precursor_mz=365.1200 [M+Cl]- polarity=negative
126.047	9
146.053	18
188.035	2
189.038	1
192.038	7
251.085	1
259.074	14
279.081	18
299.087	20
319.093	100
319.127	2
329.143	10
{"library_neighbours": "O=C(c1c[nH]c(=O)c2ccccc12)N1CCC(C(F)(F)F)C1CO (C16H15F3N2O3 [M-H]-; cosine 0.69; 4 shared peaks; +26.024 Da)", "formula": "C14H20F2N4O3", "instrument": "Orbitrap ID-X", "collision_energy": "20% (normalized)"}
